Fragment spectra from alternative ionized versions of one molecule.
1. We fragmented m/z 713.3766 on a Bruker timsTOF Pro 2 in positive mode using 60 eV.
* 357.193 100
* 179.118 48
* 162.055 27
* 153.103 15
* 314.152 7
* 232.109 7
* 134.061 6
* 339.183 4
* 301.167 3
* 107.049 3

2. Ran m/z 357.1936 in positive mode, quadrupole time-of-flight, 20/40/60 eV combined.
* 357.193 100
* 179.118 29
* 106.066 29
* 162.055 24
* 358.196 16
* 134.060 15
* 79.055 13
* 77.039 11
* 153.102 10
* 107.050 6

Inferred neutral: 356.1847 from 713.3766 as [2M+H]+, 356.1863 from 357.1936 as [M+H]+
1. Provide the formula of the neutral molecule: C19H24N4O3
2. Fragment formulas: from the [2M+H]+ precursor, 357.193 C19H25N4O3+, 179.118 C10H15N2O+, 162.055 C9H8NO2+, 153.103 C8H13N2O+, 134.061 C8H8NO+
3. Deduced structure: CCc1nnc(C2CCCN(C(=O)c3cc(C4CC4)[nH]c(=O)c3)C2C)o1
